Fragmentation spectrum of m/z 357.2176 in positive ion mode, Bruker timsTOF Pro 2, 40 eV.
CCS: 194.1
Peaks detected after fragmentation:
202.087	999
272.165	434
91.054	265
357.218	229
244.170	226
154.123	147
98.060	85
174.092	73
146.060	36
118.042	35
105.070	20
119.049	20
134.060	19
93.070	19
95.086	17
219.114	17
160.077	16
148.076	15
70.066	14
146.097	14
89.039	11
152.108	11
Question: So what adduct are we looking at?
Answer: [M+H]+
Question: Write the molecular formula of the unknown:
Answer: C21H28N2O3
Question: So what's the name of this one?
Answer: 1-[(4-{1-methyl-8-oxa-2-azaspiro[4.5]decane-2-carbonyl}phenyl)methyl]pyrrolidin-2-one
Question: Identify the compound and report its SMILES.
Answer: CC1N(C(=O)c2ccc(CN3CCCC3=O)cc2)CCC12CCOCC2
